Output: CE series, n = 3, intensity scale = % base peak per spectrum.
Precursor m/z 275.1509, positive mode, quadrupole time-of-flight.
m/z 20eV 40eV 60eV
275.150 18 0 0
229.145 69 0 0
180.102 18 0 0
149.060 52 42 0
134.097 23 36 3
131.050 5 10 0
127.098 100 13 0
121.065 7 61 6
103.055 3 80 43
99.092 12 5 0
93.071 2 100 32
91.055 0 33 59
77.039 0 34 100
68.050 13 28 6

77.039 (C6H5+) becomes the base peak at high energy, while 127.098 (C5H11N4+) holds that role at low energy.
- Which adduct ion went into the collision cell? [M+H]+
- what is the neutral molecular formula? C14H18N4O2
- Report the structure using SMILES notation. n1(C)cc(CN(C)C(C(=O)O)c2ccccc2C)nn1
- Best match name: 2-{methyl[(1-methyl-1H-1,2,3-triazol-4-yl)methyl]amino}-2-(2-methylphenyl)acetic acid
